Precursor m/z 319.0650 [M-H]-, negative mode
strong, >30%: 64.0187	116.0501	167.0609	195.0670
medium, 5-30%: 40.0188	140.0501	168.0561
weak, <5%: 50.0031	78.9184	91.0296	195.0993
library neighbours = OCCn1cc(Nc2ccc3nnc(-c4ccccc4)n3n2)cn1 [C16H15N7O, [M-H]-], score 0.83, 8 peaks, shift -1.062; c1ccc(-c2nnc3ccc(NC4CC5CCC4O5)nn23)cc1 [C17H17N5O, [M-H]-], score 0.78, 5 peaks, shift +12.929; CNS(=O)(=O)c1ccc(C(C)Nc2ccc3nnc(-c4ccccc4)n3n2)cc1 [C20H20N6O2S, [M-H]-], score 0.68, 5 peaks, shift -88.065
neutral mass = 320.0732
formula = C17H12N4OS
fragments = 195.0670 C11H7N4-
smiles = Oc1ccc(Sc2ccc3nnc(-c4ccccc4)n3n2)cc1
instrument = Orbitrap ID-X
collision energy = NCE 60%
